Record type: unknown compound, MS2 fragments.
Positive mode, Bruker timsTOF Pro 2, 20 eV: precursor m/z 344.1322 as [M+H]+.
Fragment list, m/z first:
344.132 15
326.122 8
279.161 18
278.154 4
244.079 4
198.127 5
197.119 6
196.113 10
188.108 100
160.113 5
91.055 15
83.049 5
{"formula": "C19H21NO3S", "smiles": "CC1CC1C(=O)Nc1cccc(CS(=O)(=O)Cc2ccccc2)c1"}
